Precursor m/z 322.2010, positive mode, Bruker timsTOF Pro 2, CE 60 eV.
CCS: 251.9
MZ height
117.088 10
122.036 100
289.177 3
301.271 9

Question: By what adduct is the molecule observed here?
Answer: [M+H]+
Question: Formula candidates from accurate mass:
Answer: C18H27NO4 (-0.9 ppm), C11H24F5N5 (-4.6 ppm), C16H24FN5O (-8.6 ppm); 15 CHNOPSFCl formulas within 10 ppm
Question: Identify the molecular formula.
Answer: C18H27NO4
Question: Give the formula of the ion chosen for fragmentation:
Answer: C18H28NO4+
Question: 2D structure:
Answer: CCCOc1ccc(CN2CCOC3(CCOC3)C2)cc1OC
